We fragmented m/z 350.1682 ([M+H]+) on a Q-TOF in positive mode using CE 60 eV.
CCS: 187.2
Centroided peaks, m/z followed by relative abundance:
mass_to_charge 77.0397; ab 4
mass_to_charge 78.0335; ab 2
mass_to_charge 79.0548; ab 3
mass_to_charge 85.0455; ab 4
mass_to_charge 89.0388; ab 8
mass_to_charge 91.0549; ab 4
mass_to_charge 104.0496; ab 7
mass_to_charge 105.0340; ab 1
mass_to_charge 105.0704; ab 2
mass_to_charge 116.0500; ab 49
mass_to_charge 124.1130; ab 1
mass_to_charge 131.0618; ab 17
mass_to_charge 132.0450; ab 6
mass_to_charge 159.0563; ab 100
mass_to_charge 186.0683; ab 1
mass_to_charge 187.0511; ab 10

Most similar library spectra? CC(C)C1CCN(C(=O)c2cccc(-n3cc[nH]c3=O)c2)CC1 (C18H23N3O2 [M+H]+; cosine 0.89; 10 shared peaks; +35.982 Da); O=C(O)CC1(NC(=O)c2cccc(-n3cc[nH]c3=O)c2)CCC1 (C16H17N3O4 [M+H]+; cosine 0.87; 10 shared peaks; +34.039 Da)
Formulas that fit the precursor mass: C18H21F2N3O2 (+2.1 ppm), C8H22F3N9OS (-3.1 ppm), C8H19F4N9O2 (+3.3 ppm), C14H28N3O3PS (+5.8 ppm), C8H25ClFN9OS (+9.7 ppm); 52 CHNOPSFCl formulas within 10 ppm
What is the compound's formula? C18H21F2N3O2
What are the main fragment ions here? 187.0511 C10H7N2O2+; 116.0500 C8H6N+; 104.0496 C7H6N+; 89.0388 C7H5+; 85.0455 C5H6F+
To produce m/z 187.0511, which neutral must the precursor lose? C8H15F2N
Which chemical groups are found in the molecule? amide, benzene ring, imidazole
Annotated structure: O=C(NCCC1CCC(F)(F)CC1)c1cccc(-n2cc[nH]c2=O)c1
